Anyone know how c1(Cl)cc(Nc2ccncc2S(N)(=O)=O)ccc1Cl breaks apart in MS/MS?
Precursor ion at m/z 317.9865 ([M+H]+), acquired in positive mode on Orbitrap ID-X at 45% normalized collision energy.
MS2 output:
strong (>30%): 202.0294 236.9981 317.9874
medium (5-30%): 125.0166 175.9665 251.9856 252.9934 283.9579 300.9609
weak (<5%): 126.0007
